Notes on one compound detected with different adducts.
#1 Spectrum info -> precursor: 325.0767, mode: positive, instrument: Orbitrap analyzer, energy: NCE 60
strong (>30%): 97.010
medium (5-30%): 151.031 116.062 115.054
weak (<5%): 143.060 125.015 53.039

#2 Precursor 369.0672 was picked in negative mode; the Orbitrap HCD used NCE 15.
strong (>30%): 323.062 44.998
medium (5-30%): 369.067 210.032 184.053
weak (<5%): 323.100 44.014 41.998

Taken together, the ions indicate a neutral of 324.0694 from 325.0767 as [M+H]+, 324.0690 from 369.0672 as [M+HCOO]-.
Write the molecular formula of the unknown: C15H17ClN2O2S. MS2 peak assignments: from the [M+HCOO]- precursor, 323.062 C15H16ClN2O2S-, 210.032 C10H9ClNO2-. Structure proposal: O=C(NCCC(O)c1cccc(Cl)c1)NCc1cccs1. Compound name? 1-(3-(3-chlorophenyl)-3-hydroxypropyl)-3-(thiophen-2-ylmethyl)urea.
